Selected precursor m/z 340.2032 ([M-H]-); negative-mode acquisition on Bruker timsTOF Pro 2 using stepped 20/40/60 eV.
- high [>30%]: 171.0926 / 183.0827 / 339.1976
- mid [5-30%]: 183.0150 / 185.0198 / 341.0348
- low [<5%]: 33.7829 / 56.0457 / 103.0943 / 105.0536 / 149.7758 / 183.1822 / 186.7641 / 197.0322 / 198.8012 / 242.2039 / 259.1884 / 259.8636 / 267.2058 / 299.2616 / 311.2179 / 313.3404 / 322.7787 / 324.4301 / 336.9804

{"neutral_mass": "341.2103", "formula": "C20H27N3O2", "precursor_ion": "C20H26N3O2-", "fragments": "171.0926 C11H11N2-", "smiles": "Cc1c(C(=O)NC(C2CC2)C(C)(C)CO)ccc2cnc(C3CC3)n12"}
